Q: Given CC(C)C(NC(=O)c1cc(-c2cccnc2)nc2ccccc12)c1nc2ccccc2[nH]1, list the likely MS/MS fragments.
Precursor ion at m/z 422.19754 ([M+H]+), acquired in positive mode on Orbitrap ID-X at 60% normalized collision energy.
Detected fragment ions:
BEGIN PEAKS
55.05400 <2>
92.04913 <3>
119.06000 <10>
131.06004 <7>
132.06786 <7>
133.07565 <5>
145.07565 <3>
158.08344 <28>
173.10700 <100>
205.07567 <44>
233.07063 <3>
250.09705 <7>
END PEAKS
